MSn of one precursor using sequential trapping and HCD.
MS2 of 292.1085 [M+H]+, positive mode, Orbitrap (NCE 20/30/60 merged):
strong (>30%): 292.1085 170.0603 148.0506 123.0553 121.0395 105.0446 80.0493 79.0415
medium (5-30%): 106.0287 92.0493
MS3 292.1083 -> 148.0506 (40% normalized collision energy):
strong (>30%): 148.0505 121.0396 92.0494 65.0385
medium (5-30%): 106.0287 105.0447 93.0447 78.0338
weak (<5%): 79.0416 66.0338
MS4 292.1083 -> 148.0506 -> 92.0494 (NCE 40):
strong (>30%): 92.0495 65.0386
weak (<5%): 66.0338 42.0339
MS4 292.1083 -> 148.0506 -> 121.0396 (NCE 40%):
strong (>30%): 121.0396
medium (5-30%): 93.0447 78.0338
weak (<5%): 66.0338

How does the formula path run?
C17H14N3O2+ -(C10H8O)-> C7H6N3O+ -(CN2O)-> C6H6N+
C17H14N3O2+ -(C10H8O)-> C7H6N3O+ -(CHN)-> C6H5N2O+
Formula: C17H13N3O2
Canonical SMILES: O=C(NN=Cc1c(O)ccc2ccccc12)c1ccncc1
